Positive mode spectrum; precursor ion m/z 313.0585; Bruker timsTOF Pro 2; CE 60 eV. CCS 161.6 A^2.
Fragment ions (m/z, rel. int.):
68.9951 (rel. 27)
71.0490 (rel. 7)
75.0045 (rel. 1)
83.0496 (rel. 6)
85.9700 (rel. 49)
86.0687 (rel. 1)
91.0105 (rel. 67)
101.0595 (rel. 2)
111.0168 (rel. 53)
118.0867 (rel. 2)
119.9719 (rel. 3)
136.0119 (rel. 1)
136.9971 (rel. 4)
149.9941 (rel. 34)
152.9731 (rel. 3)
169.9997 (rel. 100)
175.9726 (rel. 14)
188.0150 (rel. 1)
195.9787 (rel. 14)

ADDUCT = [M+H]+
FORMULA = C9H11F3N4O3S
SMILES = O=C(Nc1nnc(C(F)(F)F)s1)NC1(CO)CCOC1
NAME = 3-[3-(hydroxymethyl)oxolan-3-yl]-1-[5-(trifluoromethyl)-1,3,4-thiadiazol-2-yl]urea
